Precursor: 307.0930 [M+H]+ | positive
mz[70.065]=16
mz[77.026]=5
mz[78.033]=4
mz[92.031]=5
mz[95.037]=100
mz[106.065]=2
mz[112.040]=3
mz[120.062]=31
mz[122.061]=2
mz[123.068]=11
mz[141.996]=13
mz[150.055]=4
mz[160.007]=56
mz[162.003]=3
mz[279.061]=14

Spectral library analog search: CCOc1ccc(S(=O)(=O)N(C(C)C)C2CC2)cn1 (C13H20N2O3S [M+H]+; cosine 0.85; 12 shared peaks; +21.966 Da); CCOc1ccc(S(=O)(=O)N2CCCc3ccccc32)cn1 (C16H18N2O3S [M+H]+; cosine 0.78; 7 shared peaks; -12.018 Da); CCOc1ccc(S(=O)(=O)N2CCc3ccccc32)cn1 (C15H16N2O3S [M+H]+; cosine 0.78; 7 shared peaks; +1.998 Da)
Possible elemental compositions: C10H10F4N6O (+1.6 ppm), C12H16F2N2O3S (+2.5 ppm), C11H21ClF2O3S (-3.5 ppm), C13H9F3N6 (+5.4 ppm), C9H20F2N2O3S2 (-8.6 ppm); 64 CHNOPSFCl formulas within 10 ppm
From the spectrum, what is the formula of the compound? C12H16F2N2O3S
Suggested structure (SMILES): CCOc1ccc(S(=O)(=O)N(CC(F)F)C2CC2)cn1
Instrument: Bruker timsTOF Pro 2
Collision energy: 40 eV
Collision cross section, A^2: 163.6
